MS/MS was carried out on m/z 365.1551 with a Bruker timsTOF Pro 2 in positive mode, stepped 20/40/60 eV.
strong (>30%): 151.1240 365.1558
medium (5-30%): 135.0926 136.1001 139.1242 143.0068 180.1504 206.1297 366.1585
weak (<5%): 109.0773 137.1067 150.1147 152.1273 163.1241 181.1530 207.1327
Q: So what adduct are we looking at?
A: [M+H]+
Q: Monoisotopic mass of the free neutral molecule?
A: 364.1466
Q: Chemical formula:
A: C18H22ClFN4O
Q: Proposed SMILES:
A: CC(C)c1nc2c(n1C)CCN(C(=O)NCc1ccc(F)c(Cl)c1)C2
